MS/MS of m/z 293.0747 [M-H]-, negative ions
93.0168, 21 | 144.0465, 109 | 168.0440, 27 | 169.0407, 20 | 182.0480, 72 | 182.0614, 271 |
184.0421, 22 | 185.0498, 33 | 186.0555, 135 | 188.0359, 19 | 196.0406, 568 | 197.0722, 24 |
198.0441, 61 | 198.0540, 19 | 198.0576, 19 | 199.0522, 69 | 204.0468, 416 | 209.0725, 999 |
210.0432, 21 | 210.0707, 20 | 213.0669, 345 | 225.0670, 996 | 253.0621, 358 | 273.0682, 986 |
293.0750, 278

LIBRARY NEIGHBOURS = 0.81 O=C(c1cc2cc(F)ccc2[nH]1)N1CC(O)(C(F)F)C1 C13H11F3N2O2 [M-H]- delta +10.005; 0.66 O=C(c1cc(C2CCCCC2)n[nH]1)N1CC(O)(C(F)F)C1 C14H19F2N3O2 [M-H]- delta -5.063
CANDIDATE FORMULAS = C15H16FO3P (-0.5 ppm), C14H12F2N2O3 (+1.3 ppm), C10H19N2O4PS (+5.7 ppm); 51 CHNOPSFCl formulas within 10 ppm
FORMULA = C14H12F2N2O3
FRAGMENTS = 273.0682 C14H10FN2O3-; 225.0670 C13H9N2O2-; 209.0725 C13H9N2O-
SMILES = O=C(c1cc(=O)c2ccccc2[nH]1)N1CC(O)(C(F)F)C1
INSTRUMENT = Bruker timsTOF Pro 2
COLLISION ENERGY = 20 eV
CCS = 163.3
